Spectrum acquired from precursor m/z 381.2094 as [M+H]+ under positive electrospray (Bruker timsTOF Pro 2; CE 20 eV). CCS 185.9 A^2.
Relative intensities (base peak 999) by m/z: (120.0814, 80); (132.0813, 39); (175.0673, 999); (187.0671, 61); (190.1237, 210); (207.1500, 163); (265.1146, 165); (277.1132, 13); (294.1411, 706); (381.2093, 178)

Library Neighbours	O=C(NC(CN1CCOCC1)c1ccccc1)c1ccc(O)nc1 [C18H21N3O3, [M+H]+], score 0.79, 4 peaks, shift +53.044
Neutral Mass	380.2012
Candidate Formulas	C11H28ClF3N8O (-1.4 ppm), C22H25FN4O (+2.3 ppm), C17H31F2N2O3P (-5.0 ppm), C19H35ClFO2P (-6.8 ppm), C15H30FN4O4P (+8.6 ppm); 58 CHNOPSFCl formulas within 10 ppm
Formula	C22H25FN4O
Fragments	294.1411 C18H17FN3+; 207.1500 C12H19N2O+; 190.1237 C12H16NO+; 187.0671 C11H8FN2+; 175.0673 C10H8FN2+
Neutral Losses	C4H9NO (morpholine) to 294.1411
Smiles	Fc1ccc(-c2n[nH]cc2CNCC(c2ccccc2)N2CCOCC2)cc1
